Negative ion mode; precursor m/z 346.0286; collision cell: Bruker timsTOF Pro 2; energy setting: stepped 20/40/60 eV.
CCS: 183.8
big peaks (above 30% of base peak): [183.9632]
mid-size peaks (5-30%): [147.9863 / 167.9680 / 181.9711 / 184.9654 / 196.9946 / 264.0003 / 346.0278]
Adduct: [M-H]-
Formula: C13H10ClN7OS
Groups: amide; benzene ring; aryl chloride
Smiles: c1(Cl)ccc(Sc2nnnn2C)c(NC(=O)c2cnccn2)c1
